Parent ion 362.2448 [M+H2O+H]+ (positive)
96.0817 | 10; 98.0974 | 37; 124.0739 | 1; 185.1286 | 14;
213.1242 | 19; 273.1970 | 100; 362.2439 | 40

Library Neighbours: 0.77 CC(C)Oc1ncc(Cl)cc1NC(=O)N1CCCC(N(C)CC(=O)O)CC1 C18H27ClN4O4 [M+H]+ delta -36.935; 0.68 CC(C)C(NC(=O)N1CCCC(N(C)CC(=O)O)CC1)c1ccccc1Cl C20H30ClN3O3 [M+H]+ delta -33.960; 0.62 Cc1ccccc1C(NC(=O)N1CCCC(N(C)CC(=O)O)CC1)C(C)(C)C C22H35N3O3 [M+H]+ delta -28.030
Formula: C20H29N3O2
Smiles: CC(C)(C)c1ccc(CCNC(=O)NC2CC3(CCNC3=O)C2)cc1
Instrument: Bruker timsTOF Pro 2
Collision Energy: 20 eV
Ccs: 192.4
